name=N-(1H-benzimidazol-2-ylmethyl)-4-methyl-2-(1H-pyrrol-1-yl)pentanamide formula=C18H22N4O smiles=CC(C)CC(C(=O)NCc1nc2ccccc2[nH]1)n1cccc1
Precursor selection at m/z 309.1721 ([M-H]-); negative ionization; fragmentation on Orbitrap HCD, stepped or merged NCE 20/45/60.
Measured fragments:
> 41.9980 115 <CNO->
> 66.0343 42 <C4H4N->
> 117.0452 119 <C7H5N2->
> 130.0528 33 <C8H6N2->
> 146.0716 1000 <C8H8N3->
> 179.1184 27 <C10H15N2O->
> 309.1721 816
